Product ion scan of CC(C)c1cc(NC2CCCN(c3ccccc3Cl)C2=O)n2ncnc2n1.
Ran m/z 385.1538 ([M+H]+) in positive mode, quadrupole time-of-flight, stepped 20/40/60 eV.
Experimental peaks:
m/z 95.0356 intensiteit 2; m/z 137.0830 intensiteit 3; m/z 138.0109 intensiteit 8 <C7H5ClN+>; m/z 163.0947 intensiteit 5; m/z 178.1095 intensiteit 6 <C8H12N5+>; m/z 180.0582 intensiteit 53 <C10H11ClN+>; m/z 208.0530 intensiteit 2 <C11H11ClNO+>; m/z 214.1093 intensiteit 2 <C11H12N5+>; m/z 230.1410 intensiteit 13; m/z 385.1556 intensiteit 100 <C19H22ClN6O+>
Collision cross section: 194.2
